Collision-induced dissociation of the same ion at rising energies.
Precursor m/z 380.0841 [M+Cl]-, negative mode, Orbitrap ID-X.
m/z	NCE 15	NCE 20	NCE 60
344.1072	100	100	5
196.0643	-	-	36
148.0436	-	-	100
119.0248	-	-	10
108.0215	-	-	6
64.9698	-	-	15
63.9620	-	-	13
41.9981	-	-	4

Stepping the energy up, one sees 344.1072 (C17H18N3O3S-) lose its lead to 148.0436 (C5H10NO2S-).
Write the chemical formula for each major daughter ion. 344.1072 C17H18N3O3S-, 148.0436 C5H10NO2S-, 119.0248 C6H3N2O-, 64.9698 HO2S-, 63.9620 O2S-. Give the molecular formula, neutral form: C17H19N3O3S. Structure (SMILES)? O=C(Nc1cccnc1)c1cccc(S(=O)(=O)N2CCCCC2)c1. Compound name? 3-(piperidin-1-ylsulfonyl)-N-(pyridin-3-yl)benzamide.
